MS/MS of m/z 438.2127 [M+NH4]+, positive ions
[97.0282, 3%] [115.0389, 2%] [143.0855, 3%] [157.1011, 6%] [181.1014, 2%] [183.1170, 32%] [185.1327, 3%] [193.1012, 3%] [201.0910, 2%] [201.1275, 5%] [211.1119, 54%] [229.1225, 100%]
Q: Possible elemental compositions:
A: C25H31Cl2F (+0.5 ppm), C22H28O8 (+1.1 ppm), C22H32Cl2F2O (-2.3 ppm), C26H26ClFN2 (+4.8 ppm); 76 CHNOPSFCl formulas within 5 ppm
Q: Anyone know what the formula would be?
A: C22H28O8
Q: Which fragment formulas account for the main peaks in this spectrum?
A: 229.1225 C15H17O2+; 211.1119 C15H15O+; 201.1275 C14H17O+; 183.1170 C14H15+
Q: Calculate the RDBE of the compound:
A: 9
Q: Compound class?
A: Prenol lipids
Q: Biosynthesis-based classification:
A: Terpenoids / Sesquiterpenoids / Germacrane sesquiterpenoids
Q: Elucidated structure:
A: C=C1C(=O)OC2C=C(C)C(OC(C)=O)CC=C(C)CC(OC(=O)C(=CCO)CO)C12
Q: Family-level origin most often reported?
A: Asteraceae
Q: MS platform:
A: Orbitrap ID-X
Q: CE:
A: NCE 20%
